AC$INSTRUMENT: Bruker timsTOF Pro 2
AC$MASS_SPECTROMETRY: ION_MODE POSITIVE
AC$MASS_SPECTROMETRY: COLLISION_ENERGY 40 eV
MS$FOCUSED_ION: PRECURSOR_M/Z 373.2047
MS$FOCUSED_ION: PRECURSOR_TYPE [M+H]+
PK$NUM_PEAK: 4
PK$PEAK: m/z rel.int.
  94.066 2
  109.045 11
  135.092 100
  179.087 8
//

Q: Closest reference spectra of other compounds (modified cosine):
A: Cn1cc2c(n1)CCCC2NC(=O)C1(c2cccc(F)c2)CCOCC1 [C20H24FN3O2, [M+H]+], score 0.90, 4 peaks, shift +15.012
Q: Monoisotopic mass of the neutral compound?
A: 372.1962
Q: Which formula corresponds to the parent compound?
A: C20H25FN4O2
Q: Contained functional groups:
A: urea, benzene ring, pyrazole, aryl fluoride
Q: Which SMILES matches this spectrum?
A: Cn1ncc2c1CCCC2NC(=O)NC(c1ccc(F)cc1)C1CCCO1
